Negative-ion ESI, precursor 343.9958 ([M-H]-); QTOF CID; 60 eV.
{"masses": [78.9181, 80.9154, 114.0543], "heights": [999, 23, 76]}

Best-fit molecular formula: C13H16BrNO3S. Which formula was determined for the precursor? C13H15BrNO3S-. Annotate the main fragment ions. 114.0543 C5H8NO2-; 78.9181 Br-. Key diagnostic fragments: 78.9181 = bromide. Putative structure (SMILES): O=C(O)C1CCN(C(=O)CCCc2ccc(Br)s2)C1.
